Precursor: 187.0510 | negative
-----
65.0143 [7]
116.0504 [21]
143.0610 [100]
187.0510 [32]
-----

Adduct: [M-H]-
Candidate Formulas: C10H8N2O2 (-1.6 ppm), C7H12ClF3 (+1.7 ppm), C5H9ClN6 (+2.9 ppm)
Formula: C10H8N2O2
Name: 4-(1H-Imidazol-4-yl)benzoic Acid
Smiles: O=C(O)c1ccc(-c2cnc[nH]2)cc1
Instrument: Orbitrap ID-X, MSn scans merged into one pseudo-MS2
Collision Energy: stepped or merged NCE 20/40/45/60
